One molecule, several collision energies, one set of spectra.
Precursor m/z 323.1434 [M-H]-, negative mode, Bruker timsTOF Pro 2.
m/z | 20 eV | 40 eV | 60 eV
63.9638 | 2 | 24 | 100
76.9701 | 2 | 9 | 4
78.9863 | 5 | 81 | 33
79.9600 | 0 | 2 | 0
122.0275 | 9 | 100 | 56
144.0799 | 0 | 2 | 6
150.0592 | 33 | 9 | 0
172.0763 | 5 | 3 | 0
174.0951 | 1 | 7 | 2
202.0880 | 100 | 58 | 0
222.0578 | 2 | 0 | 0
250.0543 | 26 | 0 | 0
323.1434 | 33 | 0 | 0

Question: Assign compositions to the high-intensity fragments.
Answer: 250.0543 C12H12NO3S-; 150.0592 C5H12NO2S-; 122.0275 C3H8NO2S-; 78.9863 CH3O2S-; 63.9638 O2S-
Question: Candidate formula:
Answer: C16H24N2O3S
Question: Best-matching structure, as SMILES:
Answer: CCN(CC)S(=O)(=O)CC(=O)NC1CCc2ccccc2C1
